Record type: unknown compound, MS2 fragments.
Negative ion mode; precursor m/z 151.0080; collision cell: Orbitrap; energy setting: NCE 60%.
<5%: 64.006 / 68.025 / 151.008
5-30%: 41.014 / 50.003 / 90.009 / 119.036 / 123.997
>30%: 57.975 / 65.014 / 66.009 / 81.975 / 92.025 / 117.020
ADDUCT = [M-H]-
FORMULA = C5H4N4S
SMILES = Sc1ncnc2nc[nH]c12
NAME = mercaptopurine
